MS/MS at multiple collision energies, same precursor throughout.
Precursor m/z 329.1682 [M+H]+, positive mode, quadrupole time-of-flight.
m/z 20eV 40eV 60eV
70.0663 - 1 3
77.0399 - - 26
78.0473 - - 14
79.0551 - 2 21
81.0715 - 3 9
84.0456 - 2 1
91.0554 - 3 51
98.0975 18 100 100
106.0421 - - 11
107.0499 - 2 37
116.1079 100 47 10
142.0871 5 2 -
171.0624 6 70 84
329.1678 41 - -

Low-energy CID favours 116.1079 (C6H14NO+), whereas high-energy CID favours 98.0975 (C6H12N+).
FRAGMENTS	171.0624 C9H9F2O+; 116.1079 C6H14NO+; 98.0975 C6H12N+
FORMULA	C16H22F2N2O3
SMILES	CC1CN(C(=O)NCc2cccc(OCC(F)F)c2)CC(C)O1
